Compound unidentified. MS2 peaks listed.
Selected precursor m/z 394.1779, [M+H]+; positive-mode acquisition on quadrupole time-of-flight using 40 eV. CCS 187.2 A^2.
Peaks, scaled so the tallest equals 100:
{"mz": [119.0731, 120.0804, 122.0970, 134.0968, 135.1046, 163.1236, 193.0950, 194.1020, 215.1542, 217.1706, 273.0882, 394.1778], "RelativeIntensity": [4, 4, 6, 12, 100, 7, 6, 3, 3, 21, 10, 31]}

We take [M+H]+, so the intact neutral weighs 394.1779 - 1.0073 = 393.1706 Da.
95 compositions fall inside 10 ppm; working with C17H26F3N3O2S (+2.1 ppm; RDBE 5).
Fragment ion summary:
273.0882 C9H16F3N2O2S+, loss of C8H11N
215.1542 C14H19N2+, loss of C3H8F3NO2S
193.0950 C8H12F3N2+, loss of C9H15NO2S
135.1046 C9H13N+, loss of C8H14F3N2O2S
134.0968 C9H12N+, loss of C8H15F3N2O2S
120.0804 C8H10N+, loss of C9H17F3N2O2S
119.0731 C8H9N+, loss of C9H18F3N2O2S
Putative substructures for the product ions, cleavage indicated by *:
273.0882 *CN1CCC(N(CC(F)(F)F)S(C)(=O)=O)CC1
215.1542 *C1CCN(Cc2cccc(C(C)C)n2)CC1
193.0950 *CN1CCC(N(*)CC(F)(F)F)CC1
135.1046 *Cc1cccc(C(C)C)n1
Top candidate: N-(1-{[6-(propan-2-yl)pyridin-2-yl]methyl}piperidin-4-yl)-N-(2,2,2-trifluoroethyl)methanesulfonamide, C17H26F3N3O2S, SMILES CC(C)c1cccc(CN2CCC(N(CC(F)(F)F)S(C)(=O)=O)CC2)n1
